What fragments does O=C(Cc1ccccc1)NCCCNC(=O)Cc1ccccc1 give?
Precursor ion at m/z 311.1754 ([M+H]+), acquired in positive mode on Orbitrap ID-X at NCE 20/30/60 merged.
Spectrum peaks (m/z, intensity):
(176.107,100) C11H14NO+
(91.054,56) C7H7+
(311.176,25) C19H23N2O2+
(193.133,23) C11H17N2O+
(175.123,12) C11H15N2+
(168.138,9)
(120.081,6) C8H10N+
(204.102,5) C12H14NO2+
(57.070,4)
(58.065,4) C3H8N+
(69.044,4) C3H5N2+
(121.028,3)
